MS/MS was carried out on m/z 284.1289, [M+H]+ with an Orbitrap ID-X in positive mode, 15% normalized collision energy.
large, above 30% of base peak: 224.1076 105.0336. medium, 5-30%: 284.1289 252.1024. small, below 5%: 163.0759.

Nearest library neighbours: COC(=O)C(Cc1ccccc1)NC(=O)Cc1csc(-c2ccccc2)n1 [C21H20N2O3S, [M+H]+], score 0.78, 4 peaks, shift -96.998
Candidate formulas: C10H23ClN3O2P (-0.1 ppm), C11H23Cl2N3O (-0.7 ppm), C14H18FNO4 (-1.3 ppm), C17H17NO3 (+2.8 ppm), C15H19F2NS (+3.5 ppm); 11 CHNOPSFCl formulas within 5 ppm
State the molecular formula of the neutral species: C17H17NO3
Name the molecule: N-Benzoyl-L-Phenylalanine Methyl Ester
Propose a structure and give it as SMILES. COC(=O)C(Cc1ccccc1)NC(=O)c1ccccc1
